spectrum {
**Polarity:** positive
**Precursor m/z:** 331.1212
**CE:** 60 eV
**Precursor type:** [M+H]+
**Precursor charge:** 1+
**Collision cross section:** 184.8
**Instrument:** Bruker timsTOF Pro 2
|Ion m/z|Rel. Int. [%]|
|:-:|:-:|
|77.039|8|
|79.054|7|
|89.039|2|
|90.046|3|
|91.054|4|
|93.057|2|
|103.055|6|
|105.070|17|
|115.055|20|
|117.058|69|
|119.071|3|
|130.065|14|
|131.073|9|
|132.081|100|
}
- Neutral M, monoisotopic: 330.1135
- Annotated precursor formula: C18H20ClN2O2+
- Annotate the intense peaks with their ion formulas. 132.081 C9H10N+, 117.058 C8H7N+, 115.055 C9H7+
- Any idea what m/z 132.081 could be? C9H10N+
- Name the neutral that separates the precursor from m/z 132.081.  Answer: C9H10ClNO2
- Telltale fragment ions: 91.054 = benzyl/tropylium, 77.039 = phenyl
- Neutral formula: C18H19ClN2O2
- Sum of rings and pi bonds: 10
- What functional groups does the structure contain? amide, methoxy, aniline nitrogen, benzene ring, aryl chloride
- In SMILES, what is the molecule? COc1cc(Cl)c(C)cc1NC(=O)CN1CCc2ccccc21
